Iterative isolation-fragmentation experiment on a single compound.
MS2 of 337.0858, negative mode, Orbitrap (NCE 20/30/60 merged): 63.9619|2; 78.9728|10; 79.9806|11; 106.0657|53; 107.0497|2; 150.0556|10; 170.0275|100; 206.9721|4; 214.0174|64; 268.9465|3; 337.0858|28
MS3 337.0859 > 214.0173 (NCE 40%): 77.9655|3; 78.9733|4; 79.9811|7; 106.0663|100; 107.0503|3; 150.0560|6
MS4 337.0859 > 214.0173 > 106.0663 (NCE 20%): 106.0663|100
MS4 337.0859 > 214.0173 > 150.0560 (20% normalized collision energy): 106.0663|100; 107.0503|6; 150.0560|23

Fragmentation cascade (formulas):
C15H17N2O5S- -(C7H9NO)-> C8H8NO4S- -(CO4S)-> C7H8N-
Name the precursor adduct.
[M-H]-
Which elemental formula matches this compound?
C15H18N2O5S
Which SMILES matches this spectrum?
Cc1cc(C(=O)O)ccc1S(=O)(=O)NC(C)c1c(C)noc1C
